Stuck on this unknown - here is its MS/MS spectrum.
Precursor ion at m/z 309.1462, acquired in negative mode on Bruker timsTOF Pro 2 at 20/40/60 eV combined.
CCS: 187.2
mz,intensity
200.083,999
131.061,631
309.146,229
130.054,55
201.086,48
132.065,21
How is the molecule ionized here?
[M-H]-
What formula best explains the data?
C16H18N6O
Any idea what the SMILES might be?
CCc1nnc2n1CCN(C(=O)c1cc(C)cc3c[nH]nc13)C2
